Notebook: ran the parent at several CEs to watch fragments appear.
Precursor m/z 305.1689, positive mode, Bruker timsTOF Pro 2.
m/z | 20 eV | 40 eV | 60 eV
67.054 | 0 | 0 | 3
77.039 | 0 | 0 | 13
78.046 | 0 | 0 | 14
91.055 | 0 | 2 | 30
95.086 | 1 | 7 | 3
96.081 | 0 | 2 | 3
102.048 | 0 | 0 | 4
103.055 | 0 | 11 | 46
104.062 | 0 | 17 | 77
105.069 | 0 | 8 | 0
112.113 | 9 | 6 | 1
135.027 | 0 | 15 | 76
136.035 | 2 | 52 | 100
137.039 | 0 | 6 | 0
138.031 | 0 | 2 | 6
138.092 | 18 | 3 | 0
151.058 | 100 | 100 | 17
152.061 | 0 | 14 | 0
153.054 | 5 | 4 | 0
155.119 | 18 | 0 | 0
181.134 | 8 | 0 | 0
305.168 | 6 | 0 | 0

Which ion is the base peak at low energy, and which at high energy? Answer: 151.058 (C9H11S+) and 136.035 (C8H8S+), respectively.
1. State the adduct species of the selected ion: [M+H-CH3OH]+
2. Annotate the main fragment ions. 155.119 C8H15N2O+; 151.058 C9H11S+; 138.092 C8H12NO+; 136.035 C8H8S+; 135.027 C8H7S+; 104.062 C8H8+; 103.055 C8H7+; 91.055 C7H7+
3. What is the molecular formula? C18H28N2O2S
4. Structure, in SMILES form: COC1(C)CCCN(C(=O)NC(C)c2ccc(SC)cc2)CC1
